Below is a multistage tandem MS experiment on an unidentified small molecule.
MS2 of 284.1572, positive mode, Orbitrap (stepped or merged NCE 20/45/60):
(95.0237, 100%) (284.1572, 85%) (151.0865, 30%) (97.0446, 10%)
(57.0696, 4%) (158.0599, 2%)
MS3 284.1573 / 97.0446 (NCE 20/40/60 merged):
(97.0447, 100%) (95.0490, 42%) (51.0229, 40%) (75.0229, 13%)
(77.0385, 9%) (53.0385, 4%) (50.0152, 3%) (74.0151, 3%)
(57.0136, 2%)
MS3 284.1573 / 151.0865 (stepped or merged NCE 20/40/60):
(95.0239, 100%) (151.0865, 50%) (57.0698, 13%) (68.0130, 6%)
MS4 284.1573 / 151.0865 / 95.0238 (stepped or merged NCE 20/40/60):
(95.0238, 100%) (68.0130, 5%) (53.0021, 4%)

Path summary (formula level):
C14H20F2N3O+, minus C8H14FN3O gives C6H6F+
C14H20F2N3O+, minus C6H9F2N gives C8H11N2O+, minus C4H8 gives C4H3N2O+
So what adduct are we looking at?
[M+H]+
Formula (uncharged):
C14H19F2N3O
Structure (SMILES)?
CC(C)Cn1cc(C(=O)N2CC3(C2)CC(F)(F)C3)cn1
